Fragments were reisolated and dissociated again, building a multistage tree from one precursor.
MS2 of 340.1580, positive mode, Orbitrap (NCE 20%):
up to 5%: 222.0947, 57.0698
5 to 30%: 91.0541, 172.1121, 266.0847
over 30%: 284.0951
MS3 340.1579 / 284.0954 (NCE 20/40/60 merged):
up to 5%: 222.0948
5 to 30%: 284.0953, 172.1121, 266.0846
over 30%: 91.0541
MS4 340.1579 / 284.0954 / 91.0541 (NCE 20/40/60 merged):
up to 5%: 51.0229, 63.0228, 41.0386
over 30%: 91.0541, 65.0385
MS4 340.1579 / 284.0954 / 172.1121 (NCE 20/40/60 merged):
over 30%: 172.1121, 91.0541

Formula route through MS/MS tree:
C17H26NO4S+, minus C4H8 gives C13H18NO4S+, minus C6H11NO4S gives C7H7+
ADDUCT	[M+H]+
FORMULA	C17H25NO4S
SMILES	c1ccccc1CS(=O)(=O)C1CCN(C(=O)OCC(C)C)CC1
NAME	isobutyl 4-(benzylsulfonyl)piperidine-1-carboxylate
